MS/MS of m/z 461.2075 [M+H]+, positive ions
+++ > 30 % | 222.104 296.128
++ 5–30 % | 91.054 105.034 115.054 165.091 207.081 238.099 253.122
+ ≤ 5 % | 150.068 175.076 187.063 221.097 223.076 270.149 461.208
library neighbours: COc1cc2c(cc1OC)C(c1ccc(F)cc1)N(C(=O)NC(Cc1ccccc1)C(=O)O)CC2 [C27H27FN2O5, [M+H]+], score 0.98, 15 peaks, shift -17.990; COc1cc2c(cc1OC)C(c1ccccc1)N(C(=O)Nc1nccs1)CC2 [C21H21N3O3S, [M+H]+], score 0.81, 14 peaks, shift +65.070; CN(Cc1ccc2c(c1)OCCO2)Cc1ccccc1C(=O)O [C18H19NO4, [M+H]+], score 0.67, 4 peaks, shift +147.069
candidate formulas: C33H26F2 (-0.1 ppm), C21H42Cl2O2S2 (-0.2 ppm), C27H28N2O5 (+0.9 ppm), C16H30F2N4O9 (+4.6 ppm); 102 CHNOPSFCl formulas within 5 ppm
formula: C27H28N2O5
fragments: 296.128 C18H18NO3+; 253.122 C17H17O2+; 222.104 C16H14O+; 115.054 C9H7+; 91.054 C7H7+
diagnostic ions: 91.054 = benzyl/tropylium
smiles: COc1cc2c(cc1OC)C(c1ccccc1)N(C(=O)NC(Cc1ccccc1)C(=O)O)CC2
instrument: Orbitrap ID-X
collision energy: NCE 15/20/60 merged
